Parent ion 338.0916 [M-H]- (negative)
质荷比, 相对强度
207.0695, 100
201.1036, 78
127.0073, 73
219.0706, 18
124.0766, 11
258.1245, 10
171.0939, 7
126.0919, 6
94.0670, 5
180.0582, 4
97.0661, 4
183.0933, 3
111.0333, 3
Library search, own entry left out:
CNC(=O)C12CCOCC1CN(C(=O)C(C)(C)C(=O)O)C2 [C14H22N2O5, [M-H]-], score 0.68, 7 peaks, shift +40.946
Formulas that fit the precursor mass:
C15H18ClN3O4 (+0.9 ppm), C9H10F5N9 (+2.8 ppm), C10H15F6N3O3 (-8.5 ppm), C9H16F2N7O3P (-9.3 ppm); 70 CHNOPSFCl formulas within 10 ppm
Molecular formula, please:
C15H18ClN3O4
Single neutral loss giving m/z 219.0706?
C3H5NO4
Contained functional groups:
carboxylic acid; amide; pyridine; pyrrolidine; aryl chloride
Molecular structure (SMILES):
CNC(=O)C12CCOCC1CN(c1ncc(C(=O)O)cc1Cl)C2
Instrument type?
Bruker timsTOF Pro 2
CE:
40 eV
Collision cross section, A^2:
182.5
